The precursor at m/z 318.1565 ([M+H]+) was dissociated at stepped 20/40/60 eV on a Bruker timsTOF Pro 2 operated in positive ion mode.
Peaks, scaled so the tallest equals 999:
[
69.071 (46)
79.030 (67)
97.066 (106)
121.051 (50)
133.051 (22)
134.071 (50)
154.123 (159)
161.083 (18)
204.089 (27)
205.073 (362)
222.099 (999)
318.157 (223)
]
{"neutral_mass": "317.1488", "candidate_formulas": "C15H19N5O3 (+1.4 ppm), C11H24FNO8 (+2.0 ppm), C12H23ClF3N3O (+3.3 ppm), C8H24FN7OS2 (+7.7 ppm), C12H23N5O3S (-9.3 ppm); 31 CHNOPSFCl formulas within 10 ppm", "formula": "C15H19N5O3", "precursor_ion": "C15H20N5O3+", "fragments": "222.099 C9H12N5O2+; 205.073 C9H9N4O2+; 154.123 C9H16NO+", "rdbe": "9", "smiles": "O=C(NCCCn1c(-c2ncccn2)noc1=O)C1CCCC1"}
